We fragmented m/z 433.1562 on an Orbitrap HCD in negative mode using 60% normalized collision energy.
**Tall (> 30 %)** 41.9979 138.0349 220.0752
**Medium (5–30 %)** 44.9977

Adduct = [M+HCOO]-
Neutral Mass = 388.1587
Formula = C24H21FN2O2
Name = 4-fluoro-N-[2-(1H-indol-3-yl)-2-(4-methoxyphenyl)ethyl]benzamide
Smiles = COc1ccc(C(CNC(=O)c2ccc(F)cc2)c2c[nH]c3ccccc23)cc1
